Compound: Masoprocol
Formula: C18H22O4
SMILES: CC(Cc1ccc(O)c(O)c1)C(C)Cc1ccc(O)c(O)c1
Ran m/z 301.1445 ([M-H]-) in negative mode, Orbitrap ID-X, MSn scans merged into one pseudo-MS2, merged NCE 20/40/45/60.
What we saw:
108.0214:9[C6H4O2-] 109.0292:15[C6H5O2-] 122.0369:47[C7H6O2-] 123.0449:11[C7H7O2-] 135.0446:2[C8H7O2-] 273.1486:6[C17H21O3-] 301.1434:100[C18H21O4-]
